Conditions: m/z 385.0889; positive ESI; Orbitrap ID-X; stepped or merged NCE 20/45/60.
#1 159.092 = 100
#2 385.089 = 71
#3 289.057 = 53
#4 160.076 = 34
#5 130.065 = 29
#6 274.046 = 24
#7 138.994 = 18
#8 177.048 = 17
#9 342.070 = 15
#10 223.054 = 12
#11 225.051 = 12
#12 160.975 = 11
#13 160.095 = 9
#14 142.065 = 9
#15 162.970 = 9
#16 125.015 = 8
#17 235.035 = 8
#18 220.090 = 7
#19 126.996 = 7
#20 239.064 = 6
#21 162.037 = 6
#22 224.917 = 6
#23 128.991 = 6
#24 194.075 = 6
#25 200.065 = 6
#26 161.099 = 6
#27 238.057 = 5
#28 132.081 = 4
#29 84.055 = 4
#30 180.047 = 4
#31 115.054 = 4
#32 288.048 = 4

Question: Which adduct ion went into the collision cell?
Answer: [M+H]+
Question: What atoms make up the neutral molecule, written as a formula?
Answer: C19H17ClN4OS
Question: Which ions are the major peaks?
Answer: 274.046 C15H13ClNS+; 220.090 C11H14N3S+; 177.048 C9H9N2S+; 162.037 C9H8NS+; 160.076 C10H10NO+; 142.065 C10H8N+; 130.065 C9H8N+; 125.015 C7H6Cl+
Question: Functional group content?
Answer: aldehyde; benzene ring; thiophene; aryl chloride
Question: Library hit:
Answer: (+)-JQ-1-aldehyde
Question: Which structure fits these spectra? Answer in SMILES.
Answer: Cc1sc2c(c1C)C(c1ccc(Cl)cc1)=NC(CC=O)c1nnc(C)n1-2
